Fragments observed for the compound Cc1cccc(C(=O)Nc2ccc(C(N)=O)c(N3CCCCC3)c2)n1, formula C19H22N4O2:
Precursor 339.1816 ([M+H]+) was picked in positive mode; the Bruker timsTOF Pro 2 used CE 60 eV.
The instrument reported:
92.0499 100 C6H6N+
190.0623 72 C9H8N3O2+
294.1606 46 C18H20N3O+
183.0918 37 C12H11N2+
201.1030 32 C12H13N2O+
250.0981 31 C15H12N3O+
225.0919 30
147.0559 27 C8H7N2O+
104.0498 25 C7H6N+
148.1122 24
173.1082 23 C11H13N2+
224.0931 22 C14H12N2O+
CCS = 190.7
